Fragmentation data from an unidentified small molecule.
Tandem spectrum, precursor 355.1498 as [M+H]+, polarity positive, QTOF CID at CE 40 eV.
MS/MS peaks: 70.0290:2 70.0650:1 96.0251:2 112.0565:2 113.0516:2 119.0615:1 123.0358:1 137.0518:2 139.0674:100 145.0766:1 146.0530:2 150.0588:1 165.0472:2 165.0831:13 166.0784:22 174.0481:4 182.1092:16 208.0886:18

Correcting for [M+H]+, the parent compound comes out at 355.1498 - 1.0073 = 354.1425 Da.
Accurate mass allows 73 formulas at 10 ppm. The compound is C15H17F3N6O (+2.6 ppm, 9 rings plus double bonds).
Subformula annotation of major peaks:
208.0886 C10H11FN3O+, loss of C5H7F2N3
182.1092 C9H13FN3+, loss of C6H5F2N3O
174.0481 C6H6F2N3O+, loss of C9H12FN3
Assign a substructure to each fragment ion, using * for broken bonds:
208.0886 *C(=O)N1CCN(c2ncccc2F)CC1
182.1092 *N1CCN(c2ncccc2F)CC1
174.0481 *C(=O)Nc1cnn(CC(F)F)c1
The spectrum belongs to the C15H17F3N6O compound O=C(Nc1cnn(CC(F)F)c1)N1CCN(c2ncccc2F)CC1.
